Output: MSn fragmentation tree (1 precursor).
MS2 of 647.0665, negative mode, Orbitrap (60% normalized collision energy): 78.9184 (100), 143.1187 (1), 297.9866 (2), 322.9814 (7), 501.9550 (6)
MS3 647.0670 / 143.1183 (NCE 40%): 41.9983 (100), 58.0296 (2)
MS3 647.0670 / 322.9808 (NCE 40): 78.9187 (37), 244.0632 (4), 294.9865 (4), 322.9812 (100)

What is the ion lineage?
C31H29Br2N4O2-, minus C24H14Br2N2O gives C7H15N2O-
C31H29Br2N4O2-, minus C15H21BrN2O gives C16H8BrN2O-
{"adduct": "[M-H]-", "formula": "C31H30Br2N4O2", "smiles": "CCN(CC)CCC(=O)N1N=C(c2c(-c3ccccc3)c3cc(Br)ccc3[nH]c2=O)CC1c1ccc(Br)cc1"}
